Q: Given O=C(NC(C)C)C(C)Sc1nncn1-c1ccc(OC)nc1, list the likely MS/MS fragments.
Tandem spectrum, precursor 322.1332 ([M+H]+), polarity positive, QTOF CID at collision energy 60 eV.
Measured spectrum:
235.065,183 C10H11N4OS+
209.050,190 C8H9N4OS+
207.034,549 C8H7N4OS+
177.078,206 C8H9N4O+
167.028,917
152.005,999
150.067,282
135.056,161
135.043,239
135.002,180
124.009,182
108.045,160 C6H6NO+
CCS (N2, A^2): 177.2
